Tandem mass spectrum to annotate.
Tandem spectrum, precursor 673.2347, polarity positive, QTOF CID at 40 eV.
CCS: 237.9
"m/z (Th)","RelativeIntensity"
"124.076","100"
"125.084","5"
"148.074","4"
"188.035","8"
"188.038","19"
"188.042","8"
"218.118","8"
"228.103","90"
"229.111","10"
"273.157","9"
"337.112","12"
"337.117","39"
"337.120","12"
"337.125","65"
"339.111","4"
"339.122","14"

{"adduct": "[2M+H]+", "formula": "C16H20N2O4S", "name": "N,N-dimethyl-5-[(2,3,4,5-tetrahydro-1,4-benzoxazepin-4-yl)methyl]furan-2-sulfonamide", "smiles": "N(C)(C)S(=O)(=O)c1ccc(CN2CCOc3ccccc3C2)o1"}
